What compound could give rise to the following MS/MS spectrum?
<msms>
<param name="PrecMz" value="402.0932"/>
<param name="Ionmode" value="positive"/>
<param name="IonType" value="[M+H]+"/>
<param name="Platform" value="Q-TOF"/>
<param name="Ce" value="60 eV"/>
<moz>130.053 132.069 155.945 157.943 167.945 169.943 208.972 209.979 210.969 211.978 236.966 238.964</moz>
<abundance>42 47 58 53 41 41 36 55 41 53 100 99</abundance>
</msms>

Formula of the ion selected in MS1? C18H21BrN5O+. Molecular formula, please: C18H20BrN5O. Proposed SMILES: n12cc(Br)ccc1nc(C)c2C(=O)N1CCCC1c1cn(C)nc1C. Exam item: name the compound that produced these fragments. 4-(1-{6-bromo-2-methylimidazo[1,2-a]pyridine-3-carbonyl}pyrrolidin-2-yl)-1,3-dimethyl-1H-pyrazole.
